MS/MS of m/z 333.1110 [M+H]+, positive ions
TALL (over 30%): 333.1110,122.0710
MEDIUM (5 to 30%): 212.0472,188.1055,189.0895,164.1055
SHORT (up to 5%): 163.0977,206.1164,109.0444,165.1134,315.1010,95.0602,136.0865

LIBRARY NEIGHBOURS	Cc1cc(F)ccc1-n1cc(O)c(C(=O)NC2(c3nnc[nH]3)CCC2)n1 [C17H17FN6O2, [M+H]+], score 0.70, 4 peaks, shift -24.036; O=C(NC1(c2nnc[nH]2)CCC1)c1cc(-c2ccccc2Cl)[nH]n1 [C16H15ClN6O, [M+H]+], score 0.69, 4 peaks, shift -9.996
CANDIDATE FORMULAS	C16H17ClN4O2 (-0.8 ppm), C19H15F3O2 (+3.9 ppm), C12H23F2O4PS (+4.4 ppm); 40 CHNOPSFCl formulas within 5 ppm
FORMULA	C16H17ClN4O2
GROUPS	amide, benzene ring, imidazole, pyrazole, aryl chloride
SMILES	Cc1cc2n(CCNC(=O)COc3ccc(Cl)cc3)ccn2n1
INSTRUMENT	Orbitrap ID-X
COLLISION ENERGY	20% (normalized)
